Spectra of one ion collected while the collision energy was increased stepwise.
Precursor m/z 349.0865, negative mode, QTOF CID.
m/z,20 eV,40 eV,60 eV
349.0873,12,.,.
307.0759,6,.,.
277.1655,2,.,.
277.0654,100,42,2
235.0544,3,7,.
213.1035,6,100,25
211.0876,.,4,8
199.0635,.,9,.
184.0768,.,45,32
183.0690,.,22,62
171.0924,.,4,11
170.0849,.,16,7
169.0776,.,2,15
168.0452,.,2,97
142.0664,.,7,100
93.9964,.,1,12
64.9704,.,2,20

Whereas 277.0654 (C13H13N2O3S-) is the most intense fragment under gentle conditions, 142.0664 (C10H8N-) prevails under harsh ones.
Adduct: [M-H]-
Fragments: 277.0654 C13H13N2O3S-; 184.0768 C12H10NO-; 168.0452 C11H6NO-; 142.0664 C10H8N-; 93.9964 CH4NO2S-; 64.9704 HO2S-
Formula: C16H18N2O5S
Smiles: S(=O)(=O)(c1ccc(NC(C)=O)c2ccccc12)N(C)CCC(=O)O
Name: 3-(N-methyl-4-acetamidonaphthalene-1-sulfonamido)propanoic acid
